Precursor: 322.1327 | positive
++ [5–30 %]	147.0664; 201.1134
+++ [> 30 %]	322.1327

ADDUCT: [M+H]+
CANDIDATE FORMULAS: C14H19N5O2S (-1.6 ppm), C7H22ClFN7O2P (+2.8 ppm), C16H20ClN3O2 (+3.2 ppm); 21 CHNOPSFCl formulas within 5 ppm
FORMULA: C14H19N5O2S
FRAGMENTS: 201.1134 C11H13N4+; 147.0664 C7H7N4+
SMILES: O=S(=O)(NC1CCN(c2nccn3nccc23)CC1)C1CC1
INSTRUMENT: Orbitrap ID-X
COLLISION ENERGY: NCE 20%
